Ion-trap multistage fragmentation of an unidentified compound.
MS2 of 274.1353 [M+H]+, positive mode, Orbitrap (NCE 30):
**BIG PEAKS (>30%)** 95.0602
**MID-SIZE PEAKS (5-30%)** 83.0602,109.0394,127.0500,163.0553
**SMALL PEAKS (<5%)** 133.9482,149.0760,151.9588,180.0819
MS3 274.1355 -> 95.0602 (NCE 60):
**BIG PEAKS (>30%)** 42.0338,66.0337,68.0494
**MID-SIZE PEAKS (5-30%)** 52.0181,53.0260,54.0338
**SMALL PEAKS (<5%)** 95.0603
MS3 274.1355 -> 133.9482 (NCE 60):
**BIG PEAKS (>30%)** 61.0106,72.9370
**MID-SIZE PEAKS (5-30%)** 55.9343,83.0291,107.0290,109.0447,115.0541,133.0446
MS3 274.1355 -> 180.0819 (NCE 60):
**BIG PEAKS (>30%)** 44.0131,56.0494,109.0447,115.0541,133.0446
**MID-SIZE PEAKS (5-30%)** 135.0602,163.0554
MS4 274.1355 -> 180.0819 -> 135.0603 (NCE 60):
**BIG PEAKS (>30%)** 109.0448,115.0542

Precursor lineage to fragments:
C15H17FN3O+ -(C10H10FNO)-> C5H7N2+
C15H17FN3O+ -(C5H6N2)-> C10H11FNO+ -(CH3NO)-> C9H8F+
FORMULA: C15H16FN3O
SMILES: C(=O)(NCc1cn[nH]c1C)C1CC1c1ccc(F)cc1
